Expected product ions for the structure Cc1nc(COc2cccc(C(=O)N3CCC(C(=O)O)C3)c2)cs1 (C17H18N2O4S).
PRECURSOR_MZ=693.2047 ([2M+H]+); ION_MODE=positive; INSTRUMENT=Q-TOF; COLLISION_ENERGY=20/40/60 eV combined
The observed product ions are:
112.0217 | 28 "C5H6NS+"; 204.0482 | 2 "C11H10NOS+"; 232.0428 | 42 "C12H10NO2S+"; 347.1063 | 100 "C17H19N2O4S+"
CCS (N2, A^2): 245.9
